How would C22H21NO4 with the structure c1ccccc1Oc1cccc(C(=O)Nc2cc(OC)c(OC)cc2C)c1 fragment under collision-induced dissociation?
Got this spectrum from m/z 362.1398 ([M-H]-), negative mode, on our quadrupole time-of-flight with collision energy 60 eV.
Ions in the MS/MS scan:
93.035:43 118.029:4 134.025:12 137.024:3 163.028:9 209.046:7 210.056:6 211.074:4 235.076:13 286.089:100 304.099:11 314.083:6
CCS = 198.4
